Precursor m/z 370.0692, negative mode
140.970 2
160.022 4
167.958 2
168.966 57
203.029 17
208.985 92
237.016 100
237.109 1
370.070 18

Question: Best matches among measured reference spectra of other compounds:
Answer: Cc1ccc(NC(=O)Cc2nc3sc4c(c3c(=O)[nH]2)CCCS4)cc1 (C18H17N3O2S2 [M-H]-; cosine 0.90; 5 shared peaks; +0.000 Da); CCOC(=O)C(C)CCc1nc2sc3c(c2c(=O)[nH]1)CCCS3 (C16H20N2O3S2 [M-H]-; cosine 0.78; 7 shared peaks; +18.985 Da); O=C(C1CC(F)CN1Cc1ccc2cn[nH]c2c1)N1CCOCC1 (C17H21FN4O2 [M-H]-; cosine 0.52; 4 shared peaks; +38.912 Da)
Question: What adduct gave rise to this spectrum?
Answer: [M-H]-
Question: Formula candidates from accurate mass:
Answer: C18H17N3O2S2 (+0.7 ppm), C15H13ClF3N5O (+1.1 ppm), C14H20ClF2NO4S (-1.3 ppm); 136 CHNOPSFCl formulas within 10 ppm
Question: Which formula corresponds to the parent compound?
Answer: C18H17N3O2S2
Question: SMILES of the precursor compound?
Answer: Cc1cccc(NC(=O)Cc2nc3sc4c(c3c(=O)[nH]2)CCCS4)c1
Question: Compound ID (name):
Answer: N-(3-methylphenyl)-2-{3-oxo-8,10-dithia-4,6-diazatricyclo[7.4.0.0,2,7]trideca-1(9),2(7),5-trien-5-yl}acetamide
Question: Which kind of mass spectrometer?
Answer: Bruker timsTOF Pro 2
Question: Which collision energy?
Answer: 20/40/60 eV combined
Question: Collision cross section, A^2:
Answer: 191.9
